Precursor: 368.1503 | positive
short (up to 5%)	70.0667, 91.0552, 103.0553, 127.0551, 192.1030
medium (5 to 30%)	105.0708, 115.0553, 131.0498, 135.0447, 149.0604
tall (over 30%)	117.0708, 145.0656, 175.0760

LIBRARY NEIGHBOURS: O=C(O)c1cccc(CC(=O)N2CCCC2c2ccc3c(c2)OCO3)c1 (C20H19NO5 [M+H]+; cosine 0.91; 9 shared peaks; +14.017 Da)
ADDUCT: [M+H]+
FORMULA: C21H21NO5
SMILES: O=C(O)c1ccc(CCC(=O)N2CCCC2c2ccc3c(c2)OCO3)cc1
NAME: 4-{3-[2-(1,3-dioxaindan-5-yl)pyrrolidin-1-yl]-3-oxopropyl}benzoic acid
INSTRUMENT: Bruker timsTOF Pro 2
COLLISION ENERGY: 40 eV
CCS: 189.9
